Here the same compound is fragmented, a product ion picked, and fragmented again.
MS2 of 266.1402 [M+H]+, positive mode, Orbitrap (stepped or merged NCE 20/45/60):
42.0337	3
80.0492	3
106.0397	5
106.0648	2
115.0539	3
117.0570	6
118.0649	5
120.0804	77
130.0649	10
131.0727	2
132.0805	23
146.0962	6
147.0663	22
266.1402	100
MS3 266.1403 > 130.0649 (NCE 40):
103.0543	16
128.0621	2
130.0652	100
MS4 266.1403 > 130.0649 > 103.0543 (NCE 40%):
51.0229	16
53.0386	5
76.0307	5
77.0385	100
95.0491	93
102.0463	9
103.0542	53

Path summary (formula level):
C15H16N5+ -(C6H8N4)-> C9H8N+ -(CHN)-> C8H7+
Question: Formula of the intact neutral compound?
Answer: C15H15N5
Question: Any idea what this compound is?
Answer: 6-[3-(pyridin-4-yl)piperidin-1-yl]pyrazine-2-carbonitrile
Question: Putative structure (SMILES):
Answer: N#Cc1cncc(N2CCCC(c3ccncc3)C2)n1
